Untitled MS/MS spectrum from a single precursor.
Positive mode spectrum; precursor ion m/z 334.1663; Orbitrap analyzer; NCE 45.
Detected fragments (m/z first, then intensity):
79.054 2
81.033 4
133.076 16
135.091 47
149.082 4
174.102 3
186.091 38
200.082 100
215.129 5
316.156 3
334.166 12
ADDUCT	[M+H]+
FORMULA	C19H19N5O
GROUPS	amide; benzene ring; pyrazole; pyrimidine
SMILES	n1cnc2c(c1C(=O)Nc1cc(C)nn1-c1ccccc1)CCCC2
